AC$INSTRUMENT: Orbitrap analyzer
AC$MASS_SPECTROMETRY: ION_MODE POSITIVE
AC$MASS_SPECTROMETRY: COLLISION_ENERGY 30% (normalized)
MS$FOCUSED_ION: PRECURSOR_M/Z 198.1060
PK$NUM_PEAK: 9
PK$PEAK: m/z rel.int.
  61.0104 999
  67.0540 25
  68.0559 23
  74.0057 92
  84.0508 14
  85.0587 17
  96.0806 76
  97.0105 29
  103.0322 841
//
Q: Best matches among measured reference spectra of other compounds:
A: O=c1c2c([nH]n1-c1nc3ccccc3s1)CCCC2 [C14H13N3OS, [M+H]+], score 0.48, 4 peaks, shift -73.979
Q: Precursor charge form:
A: [M+H]+
Q: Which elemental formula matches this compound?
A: C9H15N3S
Q: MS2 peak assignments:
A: 103.0322 C3H7N2S+; 96.0806 C6H10N+; 74.0057 C2H4NS+
Q: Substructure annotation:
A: tertiary amine, thioether, alkyne
Q: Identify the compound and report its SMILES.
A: C#CC(C)(C)N1CN=C(SC)NC1
